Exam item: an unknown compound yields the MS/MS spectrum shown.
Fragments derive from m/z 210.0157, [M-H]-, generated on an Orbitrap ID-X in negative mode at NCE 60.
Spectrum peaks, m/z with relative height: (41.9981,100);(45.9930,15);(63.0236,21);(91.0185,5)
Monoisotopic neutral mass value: 211.0229. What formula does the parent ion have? C7H4N3O5-. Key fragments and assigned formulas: 45.9930 NO2-, 41.9981 CNO-. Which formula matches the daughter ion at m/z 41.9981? CNO-. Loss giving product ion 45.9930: C7H4N2O3. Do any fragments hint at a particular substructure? 41.9981 = cyanate. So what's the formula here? C7H5N3O5. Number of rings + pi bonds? 7. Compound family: Nitrobenzenes. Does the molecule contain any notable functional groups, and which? amide; nitro; benzene ring. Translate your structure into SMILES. NC(=O)c1cc([N+](=O)[O-])cc([N+](=O)[O-])c1. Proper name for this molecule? 3,5-Dinitrobenzamide.
